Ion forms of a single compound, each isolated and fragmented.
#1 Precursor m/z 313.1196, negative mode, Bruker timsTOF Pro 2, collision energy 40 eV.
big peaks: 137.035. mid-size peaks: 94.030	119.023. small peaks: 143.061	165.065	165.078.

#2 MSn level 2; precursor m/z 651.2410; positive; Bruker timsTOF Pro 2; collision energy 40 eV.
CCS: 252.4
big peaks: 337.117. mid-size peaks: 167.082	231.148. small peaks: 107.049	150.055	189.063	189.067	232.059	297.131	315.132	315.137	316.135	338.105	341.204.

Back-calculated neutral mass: 314.1269 from 313.1196 as [M-H]-, 314.1259 from 651.2410 as [2M+Na]+.
FORMULA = C17H18N2O4
FRAGMENTS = from the [M-H]- precursor, 165.065 C8H9N2O2-; 137.035 C6H5N2O2-; 119.023 C6H3N2O-; 94.030 C5H4NO-
SMILES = CCOc1ncccc1C(=O)NC(CC(=O)O)c1ccccc1
